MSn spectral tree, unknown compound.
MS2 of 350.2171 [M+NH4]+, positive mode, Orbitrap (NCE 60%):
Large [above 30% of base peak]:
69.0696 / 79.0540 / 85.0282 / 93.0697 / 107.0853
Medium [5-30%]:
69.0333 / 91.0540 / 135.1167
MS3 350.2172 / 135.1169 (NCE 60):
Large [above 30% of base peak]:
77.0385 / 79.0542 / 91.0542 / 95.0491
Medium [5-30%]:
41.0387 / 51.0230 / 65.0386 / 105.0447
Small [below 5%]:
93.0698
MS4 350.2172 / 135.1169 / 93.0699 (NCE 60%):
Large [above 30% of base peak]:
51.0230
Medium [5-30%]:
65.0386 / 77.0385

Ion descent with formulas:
C16H32NO7+, minus C6H17NO7 gives C10H15+, minus C3H6 gives C7H9+
Question: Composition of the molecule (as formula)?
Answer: C16H28O7
Question: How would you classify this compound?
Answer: Lipids and lipid-like molecules > Prenol lipids > Terpene glycosides
Question: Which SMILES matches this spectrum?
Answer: O1C(CO)C(O)C(O)C(O)C1OC1(C(C)C)CC=C(CO)CC1
Question: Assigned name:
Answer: (2R,3S,4S,5R,6S)-2-(hydroxymethyl)-6-[4-(hydroxymethyl)-1-propan-2-ylcyclohex-3-en-1-yl]oxyoxane-3,4,5-triol
